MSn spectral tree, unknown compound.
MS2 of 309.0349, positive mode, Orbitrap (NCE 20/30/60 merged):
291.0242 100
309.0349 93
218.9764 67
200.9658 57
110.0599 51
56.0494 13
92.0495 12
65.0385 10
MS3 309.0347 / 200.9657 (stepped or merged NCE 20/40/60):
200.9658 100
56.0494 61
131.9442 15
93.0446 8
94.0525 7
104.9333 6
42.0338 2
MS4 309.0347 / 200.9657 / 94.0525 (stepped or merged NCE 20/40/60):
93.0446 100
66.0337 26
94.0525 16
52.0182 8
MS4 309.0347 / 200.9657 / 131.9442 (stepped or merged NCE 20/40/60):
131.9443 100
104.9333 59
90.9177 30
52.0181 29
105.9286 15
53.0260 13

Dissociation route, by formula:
C12H14BrN4O+, minus C6H8N2 gives C6H6BrN2O+, minus CBrO gives C5H6N2+
{"adduct": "[M+H]+", "formula": "C12H13BrN4O", "smiles": "c1(C(=O)NCc2ccccn2)nn(C)c(C)c1Br"}
